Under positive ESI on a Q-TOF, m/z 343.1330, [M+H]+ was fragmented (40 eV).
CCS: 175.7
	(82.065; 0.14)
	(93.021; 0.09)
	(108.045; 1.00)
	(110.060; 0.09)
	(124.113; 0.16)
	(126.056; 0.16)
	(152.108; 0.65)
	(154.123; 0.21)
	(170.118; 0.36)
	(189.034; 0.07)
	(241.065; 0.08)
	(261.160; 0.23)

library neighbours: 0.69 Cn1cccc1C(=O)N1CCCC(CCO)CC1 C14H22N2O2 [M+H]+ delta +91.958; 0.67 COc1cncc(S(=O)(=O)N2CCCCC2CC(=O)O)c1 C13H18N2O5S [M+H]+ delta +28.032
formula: C15H22N2O5S
fragments: 170.118 C9H16NO2+; 152.108 C9H14NO+; 108.045 C6H6NO+
rdbe: 6
smiles: COc1cncc(S(=O)(=O)N2CCCCC2CCCC(=O)O)c1
name: 4-{1-[(5-methoxypyridin-3-yl)sulfonyl]piperidin-2-yl}butanoic acid
